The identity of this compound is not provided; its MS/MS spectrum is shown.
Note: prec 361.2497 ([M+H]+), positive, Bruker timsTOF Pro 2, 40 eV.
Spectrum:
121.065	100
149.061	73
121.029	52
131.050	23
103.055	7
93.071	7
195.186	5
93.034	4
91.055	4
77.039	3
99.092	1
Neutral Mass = 360.2413
Formula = C21H32N2O3
Groups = amide; alcohol; tertiary amine; benzene ring; piperazine
Smiles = CCOc1ccccc1C(=O)N1CCN(CC(O)CC2CCCC2)CC1
